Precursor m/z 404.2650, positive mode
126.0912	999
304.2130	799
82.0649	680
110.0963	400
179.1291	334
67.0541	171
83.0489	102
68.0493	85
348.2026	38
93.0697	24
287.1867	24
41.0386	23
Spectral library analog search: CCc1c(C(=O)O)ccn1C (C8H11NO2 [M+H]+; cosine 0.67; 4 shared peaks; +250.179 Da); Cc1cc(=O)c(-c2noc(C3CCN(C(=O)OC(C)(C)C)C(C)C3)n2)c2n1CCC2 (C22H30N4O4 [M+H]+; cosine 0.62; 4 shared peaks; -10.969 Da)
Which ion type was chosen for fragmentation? [M+H]+
Which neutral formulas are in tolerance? C21H33N5O3 (-1.5 ppm), C16H33F4N5O2 (+1.7 ppm), C12H35FN9O3P (-1.8 ppm); 15 CHNOPSFCl formulas within 5 ppm
Q: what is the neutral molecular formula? C21H33N5O3
How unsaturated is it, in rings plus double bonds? 8
What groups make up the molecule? amide; carbamate; piperidine; pyrrolidine
Candidate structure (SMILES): CC(C)(C)OC(=O)N1CCC(CC(=O)N2C3CCC2CC(n2cncn2)C3)CC1
Which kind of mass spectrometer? Orbitrap ID-X, MSn scans merged into one pseudo-MS2
Collision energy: merged NCE 15/20/40/60
